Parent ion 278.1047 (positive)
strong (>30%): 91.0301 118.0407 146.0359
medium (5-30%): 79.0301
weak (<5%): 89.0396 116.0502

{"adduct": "[M+H]+", "formula": "C15H11N5O", "fragments": "146.0359 C7H4N3O+; 118.0407 C6H4N3+; 116.0502 C8H6N+", "smiles": "O=C(Nc1ccc2[nH]ccc2c1)c1cnn2cccnc12", "instrument": "Bruker timsTOF Pro 2", "collision_energy": "60 eV", "ccs": "162.8"}
